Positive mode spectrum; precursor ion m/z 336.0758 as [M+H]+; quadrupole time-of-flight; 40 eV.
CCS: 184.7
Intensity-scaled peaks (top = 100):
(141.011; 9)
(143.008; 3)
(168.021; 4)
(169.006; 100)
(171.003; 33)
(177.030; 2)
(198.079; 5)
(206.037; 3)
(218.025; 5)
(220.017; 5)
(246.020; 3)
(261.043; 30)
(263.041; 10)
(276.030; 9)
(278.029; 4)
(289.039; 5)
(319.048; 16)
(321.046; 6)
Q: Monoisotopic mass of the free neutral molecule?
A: 335.0673
Q: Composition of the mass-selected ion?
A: C15H15ClN3O4+
Q: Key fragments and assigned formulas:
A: 319.048 C15H12ClN2O4+; 289.039 C14H10ClN2O3+; 276.030 C13H9ClN2O3+; 261.043 C13H10ClN2O2+; 169.006 C8H6ClO2+; 168.021 C8H7ClNO+; 141.011 C7H6ClO+
Q: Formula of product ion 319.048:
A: C15H12ClN2O4+
Q: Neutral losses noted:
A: H3N (ammonia) to 319.048
Q: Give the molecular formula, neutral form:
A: C15H14ClN3O4
Q: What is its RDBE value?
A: 10
Q: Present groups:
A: amide; methoxy; benzene ring; pyridine; aryl chloride
Q: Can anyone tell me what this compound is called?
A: 5-(3-chloro-5-methoxybenzamido)-2-methoxypyridine-3-carboxamide
Q: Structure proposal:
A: c1c(OC)cc(Cl)cc1C(=O)Nc1cnc(OC)c(C(N)=O)c1
